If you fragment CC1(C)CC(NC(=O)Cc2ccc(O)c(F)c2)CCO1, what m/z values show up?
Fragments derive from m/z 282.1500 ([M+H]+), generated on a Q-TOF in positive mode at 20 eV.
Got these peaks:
Dominant (30-100%)	74.060 [C3H8NO+], 95.086 [C7H11+], 170.062 [C8H9FNO2+], 226.088 [C11H13FNO3+], 282.150 [C15H21FNO3+]
Intermediate (5-30%)	69.069 [C5H9+], 109.065 [C7H9O+], 113.096 [C7H13O+]
Collision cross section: 163.5
